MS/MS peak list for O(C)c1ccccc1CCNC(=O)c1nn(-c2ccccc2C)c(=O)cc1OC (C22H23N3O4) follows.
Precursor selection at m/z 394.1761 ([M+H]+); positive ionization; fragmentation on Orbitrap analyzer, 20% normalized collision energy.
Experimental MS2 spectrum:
394.1753 999
135.0798 413
148.0751 276
243.0759 102
261.0863 82
119.0598 32
107.0723 24
